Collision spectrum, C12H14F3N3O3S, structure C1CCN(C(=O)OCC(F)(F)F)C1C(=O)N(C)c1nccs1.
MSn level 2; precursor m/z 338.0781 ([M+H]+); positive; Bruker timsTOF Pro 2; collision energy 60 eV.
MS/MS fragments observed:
83.011 (1.00), 110.022 (0.47), 196.059 (0.17), 153.053 (0.11), 152.069 (0.08), 115.033 (0.08), 70.066 (0.07), 150.053 (0.04), 113.021 (0.02), 100.009 (0.02)
99.985 (0.02)
CCS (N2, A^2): 168.2
